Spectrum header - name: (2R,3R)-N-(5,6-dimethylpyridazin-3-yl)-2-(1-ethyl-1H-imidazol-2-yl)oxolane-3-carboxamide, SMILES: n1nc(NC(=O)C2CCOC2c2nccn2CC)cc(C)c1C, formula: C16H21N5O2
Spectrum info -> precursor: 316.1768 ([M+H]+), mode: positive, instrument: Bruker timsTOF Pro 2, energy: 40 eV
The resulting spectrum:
strong (over 30%): 125.0713 [C6H9N2O+], 150.0665 [C7H8N3O+], 193.0974 [C10H13N2O2+]
medium (5 to 30%): 97.0289 [C5H5O2+], 107.0609 [C6H7N2+], 119.0609 [C7H7N2+], 123.0556 [C6H7N2O+], 124.0873 [C6H10N3+], 137.1075 [C8H13N2+], 147.0918 [C9H11N2+], 149.1077 [C9H13N2+], 163.0870 [C9H11N2O+], 167.1183 [C9H15N2O+], 175.0869 [C10H11N2O+], 202.0980 [C11H12N3O+], 220.1084 [C11H14N3O2+]
weak (up to 5%): 69.0341 [C4H5O+], 121.0766 [C7H9N2+], 162.0792, 165.1027 [C9H13N2O+]
